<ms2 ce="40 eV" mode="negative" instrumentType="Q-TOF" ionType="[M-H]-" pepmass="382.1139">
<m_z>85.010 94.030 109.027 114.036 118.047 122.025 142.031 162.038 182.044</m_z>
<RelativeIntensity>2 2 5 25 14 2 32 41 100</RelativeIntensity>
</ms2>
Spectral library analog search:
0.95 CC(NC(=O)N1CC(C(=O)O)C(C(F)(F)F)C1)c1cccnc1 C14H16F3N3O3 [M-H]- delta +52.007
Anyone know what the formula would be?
C16H16F3N5O3
Fragment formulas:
182.044 C6H7F3NO2-, 162.038 C6H6F2NO2-, 142.031 C6H5FNO2-, 118.047 C5H6F2N-, 109.027 C4H4F3-
Predicted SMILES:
O=C(O)C1CN(C(=O)NCc2ncnn2-c2ccccc2)CC1C(F)(F)F
